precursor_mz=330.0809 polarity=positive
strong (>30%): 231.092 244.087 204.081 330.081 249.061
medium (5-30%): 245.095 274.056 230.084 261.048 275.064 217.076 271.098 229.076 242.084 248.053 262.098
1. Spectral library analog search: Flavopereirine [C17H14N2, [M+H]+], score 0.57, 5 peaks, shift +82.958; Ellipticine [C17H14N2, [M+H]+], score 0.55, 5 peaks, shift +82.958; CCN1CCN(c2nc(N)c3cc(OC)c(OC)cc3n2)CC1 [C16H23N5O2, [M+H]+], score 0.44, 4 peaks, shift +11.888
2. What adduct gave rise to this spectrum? [M+H]+
3. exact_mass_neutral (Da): 329.0735
4. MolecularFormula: C18H11N5S
5. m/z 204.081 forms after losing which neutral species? C3H2N4S
6. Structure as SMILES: c1ccc(-c2cc(-c3nn4cnnc4s3)c3ccccc3n2)cc1
7. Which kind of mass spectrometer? Orbitrap ID-X
8. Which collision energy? 45% (normalized)
